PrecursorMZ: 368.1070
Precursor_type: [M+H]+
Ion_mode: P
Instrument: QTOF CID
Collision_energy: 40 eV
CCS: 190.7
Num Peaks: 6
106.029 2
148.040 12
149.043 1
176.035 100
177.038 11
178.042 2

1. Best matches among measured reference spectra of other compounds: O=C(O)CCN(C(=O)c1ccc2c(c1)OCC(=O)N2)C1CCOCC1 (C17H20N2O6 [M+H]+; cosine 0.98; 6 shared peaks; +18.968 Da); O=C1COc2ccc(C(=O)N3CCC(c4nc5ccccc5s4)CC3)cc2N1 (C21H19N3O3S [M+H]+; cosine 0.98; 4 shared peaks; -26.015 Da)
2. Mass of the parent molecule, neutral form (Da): 367.0991
3. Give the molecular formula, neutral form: C19H17N3O3S
4. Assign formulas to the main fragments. 176.035 C9H6NO3+, 148.040 C8H6NO2+
5. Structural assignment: C(CCc1nc2ccccc2s1)NC(=O)c1ccc2c(c1)NC(=O)CO2
6. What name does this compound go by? N-[3-(1,3-benzothiazol-2-yl)propyl]-3-oxo-3,4-dihydro-2H-1,4-benzoxazine-6-carboxamide
